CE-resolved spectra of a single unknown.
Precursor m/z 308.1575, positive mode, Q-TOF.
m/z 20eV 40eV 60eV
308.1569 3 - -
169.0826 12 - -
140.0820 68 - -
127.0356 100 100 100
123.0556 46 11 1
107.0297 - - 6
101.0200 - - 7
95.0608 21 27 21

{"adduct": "[M+H]+", "fragments": "169.0826 C10H11F2+, 140.0820 C6H10N3O+, 127.0356 C7H5F2+, 123.0556 C6H7N2O+, 95.0608 C5H7N2+", "formula": "C16H19F2N3O", "smiles": "CCCC(NC(=O)Cc1cc(C)[nH]n1)c1ccc(F)cc1F"}
